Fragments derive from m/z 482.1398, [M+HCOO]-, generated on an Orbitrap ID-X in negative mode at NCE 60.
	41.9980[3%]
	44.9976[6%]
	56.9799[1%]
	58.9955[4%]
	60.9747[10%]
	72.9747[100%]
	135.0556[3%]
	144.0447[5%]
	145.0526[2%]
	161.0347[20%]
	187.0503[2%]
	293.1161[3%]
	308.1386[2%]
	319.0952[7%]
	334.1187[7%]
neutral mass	437.1409
candidate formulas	C23H23N3O4S (+1.5 ppm), C11H23F4N9OS2 (+2.9 ppm), C15H27F4N3O3S2 (-3.2 ppm); 103 CHNOPSFCl formulas within 5 ppm
formula	C23H23N3O4S
fragments	334.1187 C19H16N3O3-, 72.9747 C2HOS-, 58.9955 C2H3S-
class	Benzenoids > Benzene and substituted derivatives
smiles	COc1ccc2[nH]cc(CCNC(=O)c3ccc(NC(=O)C4=CSCCO4)cc3)c2c1
name	N-(4-{[2-(5-METHOXY-1H-INDOL-3-YL)ETHYL]CARBAMOYL}PHENYL)-5,6-DIHYDRO-1,4-OXATHIINE-2-CARBOXAMIDE
